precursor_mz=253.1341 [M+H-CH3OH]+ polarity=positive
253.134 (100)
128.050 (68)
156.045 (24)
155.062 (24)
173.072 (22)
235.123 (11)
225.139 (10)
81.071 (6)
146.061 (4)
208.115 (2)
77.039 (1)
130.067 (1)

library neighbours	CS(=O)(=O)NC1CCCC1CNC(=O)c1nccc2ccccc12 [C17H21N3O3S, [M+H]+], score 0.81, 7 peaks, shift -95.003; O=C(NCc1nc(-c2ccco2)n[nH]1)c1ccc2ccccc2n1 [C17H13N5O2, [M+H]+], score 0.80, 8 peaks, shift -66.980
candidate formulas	C10H20N8S (-0.4 ppm), C12H23F3N2S (-1.3 ppm), C17H20N2O2 (+2.0 ppm), C12H20F4N2O (+6.6 ppm); 23 CHNOPSFCl formulas within 10 ppm
formula	C17H20N2O2
fragments	156.045 C10H6NO+; 155.062 C10H7N2+; 128.050 C9H6N+
smiles	COC1(C(C)NC(=O)c2nccc3ccccc23)CCC1
instrument	Bruker timsTOF Pro 2
collision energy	20 eV
ccs	156.5
